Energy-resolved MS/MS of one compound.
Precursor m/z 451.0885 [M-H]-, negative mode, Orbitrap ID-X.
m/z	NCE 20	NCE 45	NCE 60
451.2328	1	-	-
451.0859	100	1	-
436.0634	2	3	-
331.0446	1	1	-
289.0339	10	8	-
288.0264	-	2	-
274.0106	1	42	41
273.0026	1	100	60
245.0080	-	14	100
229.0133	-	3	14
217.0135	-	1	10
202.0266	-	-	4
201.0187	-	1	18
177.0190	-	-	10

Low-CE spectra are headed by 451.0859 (C20H19O12-); high-CE spectra are headed by 245.0080 (C12H5O6-).
Note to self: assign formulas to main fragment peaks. 274.0106 C13H6O7-; 273.0026 C13H5O7-; 245.0080 C12H5O6-; 229.0133 C12H5O5-. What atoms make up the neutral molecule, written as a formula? C20H20O12. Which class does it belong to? Benzopyrans / 1-benzopyrans. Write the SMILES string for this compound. c1cc(O)c2c(=O)c3c(O)cc(OC4OC(CO)C(O)C(O)C4O)c(OC)c3oc2c1O.
